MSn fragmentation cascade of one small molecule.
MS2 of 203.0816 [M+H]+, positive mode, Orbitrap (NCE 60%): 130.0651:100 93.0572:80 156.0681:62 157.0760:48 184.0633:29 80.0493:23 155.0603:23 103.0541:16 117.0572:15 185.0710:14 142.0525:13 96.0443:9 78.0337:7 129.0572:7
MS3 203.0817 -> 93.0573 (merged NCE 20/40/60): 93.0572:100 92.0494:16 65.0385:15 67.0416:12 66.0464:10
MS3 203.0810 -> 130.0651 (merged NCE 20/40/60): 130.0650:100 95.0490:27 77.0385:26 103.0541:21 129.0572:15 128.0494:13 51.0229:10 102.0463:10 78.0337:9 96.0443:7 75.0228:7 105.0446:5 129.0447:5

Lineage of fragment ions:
C11H11N2O2+ -(C5H4NO2)-> C6H7N+
Q: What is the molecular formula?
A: C11H10N2O2
Q: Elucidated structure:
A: O=C(O)c1cccn1Cc1ccncc1
Q: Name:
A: 1-(pyridin-4-ylmethyl)-1H-pyrrole-2-carboxylic acid
